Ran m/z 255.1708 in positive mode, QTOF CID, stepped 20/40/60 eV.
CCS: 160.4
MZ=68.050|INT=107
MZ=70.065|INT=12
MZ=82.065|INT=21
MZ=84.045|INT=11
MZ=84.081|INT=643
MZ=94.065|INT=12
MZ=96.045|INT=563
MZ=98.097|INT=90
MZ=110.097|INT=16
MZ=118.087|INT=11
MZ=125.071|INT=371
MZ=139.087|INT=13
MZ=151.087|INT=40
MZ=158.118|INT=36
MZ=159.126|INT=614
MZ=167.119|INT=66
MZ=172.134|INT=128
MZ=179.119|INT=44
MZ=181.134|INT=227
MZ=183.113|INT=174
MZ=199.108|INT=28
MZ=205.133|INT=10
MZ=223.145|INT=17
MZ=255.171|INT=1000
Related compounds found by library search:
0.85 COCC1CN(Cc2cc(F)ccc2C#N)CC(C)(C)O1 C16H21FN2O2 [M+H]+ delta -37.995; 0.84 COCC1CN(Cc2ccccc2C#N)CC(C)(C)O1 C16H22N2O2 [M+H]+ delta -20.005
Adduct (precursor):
[M+H]+
What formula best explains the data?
C13H22N2O3
What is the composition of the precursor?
C13H23N2O3+
Product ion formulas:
181.134 C10H17N2O+, 159.126 C8H17NO2+, 125.071 C6H9N2O+, 96.045 C5H6NO+, 84.081 C5H10N+
Which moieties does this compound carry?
methoxy, tertiary amine, morpholine
Annotation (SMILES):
COCC1CN(Cc2cc(C)no2)CC(C)(C)O1
Assigned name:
6-(methoxymethyl)-2,2-dimethyl-4-[(3-methyl-1,2-oxazol-5-yl)methyl]morpholine
